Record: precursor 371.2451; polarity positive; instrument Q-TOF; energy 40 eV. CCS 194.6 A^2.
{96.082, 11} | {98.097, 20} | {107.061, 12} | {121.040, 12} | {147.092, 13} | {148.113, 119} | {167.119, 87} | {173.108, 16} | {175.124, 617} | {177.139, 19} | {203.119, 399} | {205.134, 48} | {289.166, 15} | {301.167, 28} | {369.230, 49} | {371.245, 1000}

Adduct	[M+H]+
Candidate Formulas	C20H35ClN2O2 (-2.4 ppm), C21H30N4O2 (+2.6 ppm), C13H34N6O4S (+4.3 ppm); 36 CHNOPSFCl formulas within 10 ppm
Formula	C21H30N4O2
Fragments	205.134 C12H17N2O+; 203.119 C12H15N2O+; 175.124 C11H15N2+; 167.119 C9H15N2O+
Groups	amide, lactam, pyridine, piperidine
Smiles	CC1CCCN(c2cc(C(=O)N3CCC4(CCN(C)C4=O)CC3)ccn2)C1
Name	2-methyl-8-[2-(3-methylpiperidin-1-yl)pyridine-4-carbonyl]-2,8-diazaspiro[4.5]decan-1-one
